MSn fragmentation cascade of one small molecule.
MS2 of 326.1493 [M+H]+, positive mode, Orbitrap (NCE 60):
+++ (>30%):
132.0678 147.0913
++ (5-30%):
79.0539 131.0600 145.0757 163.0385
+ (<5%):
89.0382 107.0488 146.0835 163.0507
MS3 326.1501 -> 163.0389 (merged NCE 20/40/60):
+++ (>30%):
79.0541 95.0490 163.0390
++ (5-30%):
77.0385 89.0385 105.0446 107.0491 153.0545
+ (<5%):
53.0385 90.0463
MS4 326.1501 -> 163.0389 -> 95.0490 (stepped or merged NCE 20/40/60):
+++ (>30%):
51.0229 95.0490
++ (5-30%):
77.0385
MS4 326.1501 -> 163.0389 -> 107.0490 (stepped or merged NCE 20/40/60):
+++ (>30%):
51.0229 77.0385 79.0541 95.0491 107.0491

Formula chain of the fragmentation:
C18H20N3O3+ -(C9H13N3)-> C9H7O3+ -(C2O2)-> C7H7O+
Q: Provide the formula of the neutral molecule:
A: C18H19N3O3
Q: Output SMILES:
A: Cc1ccnc(C(NC(=O)c2ccc(CC(=O)O)cc2)C2CC2)n1
